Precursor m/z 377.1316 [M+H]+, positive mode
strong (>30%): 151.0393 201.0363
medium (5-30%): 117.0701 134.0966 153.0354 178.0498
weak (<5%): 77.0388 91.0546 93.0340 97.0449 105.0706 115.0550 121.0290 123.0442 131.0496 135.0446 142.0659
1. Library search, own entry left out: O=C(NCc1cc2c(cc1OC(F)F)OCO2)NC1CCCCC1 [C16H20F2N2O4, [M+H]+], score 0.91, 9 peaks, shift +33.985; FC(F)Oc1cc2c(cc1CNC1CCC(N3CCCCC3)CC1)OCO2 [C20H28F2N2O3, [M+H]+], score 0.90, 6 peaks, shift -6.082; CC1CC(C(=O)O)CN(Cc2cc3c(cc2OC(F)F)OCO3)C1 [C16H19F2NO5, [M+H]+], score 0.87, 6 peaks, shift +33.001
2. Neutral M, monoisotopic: 376.1235
3. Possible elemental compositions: C19H18F2N2O4 (+2.3 ppm), C12H21N6O6P (-4.5 ppm), C9H22F2N8O2S2 (-8.5 ppm); 132 CHNOPSFCl formulas within 10 ppm
4. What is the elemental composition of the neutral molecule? C19H18F2N2O4
5. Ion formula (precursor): C19H19F2N2O4+
6. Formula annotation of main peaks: 201.0363 C9H7F2O3+, 178.0498 C9H8NO3+, 151.0393 C8H7O3+, 135.0446 C8H7O2+, 134.0966 C9H12N+, 117.0701 C9H9+, 91.0546 C7H7+
7. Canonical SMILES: O=C(NCc1cc2c(cc1OC(F)F)OCO2)NCC1Cc2ccccc21
8. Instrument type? Bruker timsTOF Pro 2
9. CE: 40 eV
10. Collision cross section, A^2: 180.9
